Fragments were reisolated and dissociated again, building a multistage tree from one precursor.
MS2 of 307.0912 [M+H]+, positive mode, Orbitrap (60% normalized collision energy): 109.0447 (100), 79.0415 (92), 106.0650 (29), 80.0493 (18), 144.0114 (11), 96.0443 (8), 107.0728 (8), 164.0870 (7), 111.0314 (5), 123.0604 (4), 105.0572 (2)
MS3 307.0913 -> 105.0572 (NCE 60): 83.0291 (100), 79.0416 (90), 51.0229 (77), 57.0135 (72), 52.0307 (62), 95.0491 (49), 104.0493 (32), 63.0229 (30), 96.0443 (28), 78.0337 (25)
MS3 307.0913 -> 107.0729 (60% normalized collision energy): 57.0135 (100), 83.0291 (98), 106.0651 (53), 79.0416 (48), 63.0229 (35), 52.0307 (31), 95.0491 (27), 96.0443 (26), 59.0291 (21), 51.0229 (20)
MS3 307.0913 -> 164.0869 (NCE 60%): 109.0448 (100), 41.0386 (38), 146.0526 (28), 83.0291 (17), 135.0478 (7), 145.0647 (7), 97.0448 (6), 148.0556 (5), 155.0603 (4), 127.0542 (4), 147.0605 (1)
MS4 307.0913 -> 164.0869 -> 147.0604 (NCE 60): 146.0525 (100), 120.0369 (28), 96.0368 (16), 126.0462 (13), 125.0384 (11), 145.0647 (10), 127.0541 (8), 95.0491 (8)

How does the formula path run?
C15H16FN2O2S+ -(C8H9FNO2S)-> C7H7N+
C15H16FN2O2S+ -(C5H5NO2S)-> C10H11FN+ -(H3N)-> C10H8F+
Formula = C15H15FN2O2S
Smiles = O=S(=O)(c1cccnc1)N(Cc1ccc(F)cc1)C1CC1
